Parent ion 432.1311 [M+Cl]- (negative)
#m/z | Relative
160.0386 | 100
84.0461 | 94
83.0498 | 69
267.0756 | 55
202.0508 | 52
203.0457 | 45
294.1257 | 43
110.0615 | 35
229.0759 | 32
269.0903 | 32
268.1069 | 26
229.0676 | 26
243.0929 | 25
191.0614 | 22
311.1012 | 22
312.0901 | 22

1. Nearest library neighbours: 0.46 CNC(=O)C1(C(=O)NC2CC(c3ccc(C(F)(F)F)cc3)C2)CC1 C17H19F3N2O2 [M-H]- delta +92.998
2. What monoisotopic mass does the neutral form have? 397.1613
3. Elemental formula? C19H22F3N3O3
4. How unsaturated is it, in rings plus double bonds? 9
5. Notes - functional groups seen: amide; benzene ring; piperidine; trifluoromethyl
6. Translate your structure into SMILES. CC(=O)Nc1cc(C(=O)N2CCC(NC(=O)C3CC3)CC2)cc(C(F)(F)F)c1
7. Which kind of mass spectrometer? Bruker timsTOF Pro 2
8. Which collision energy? 60 eV
9. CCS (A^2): 267.9
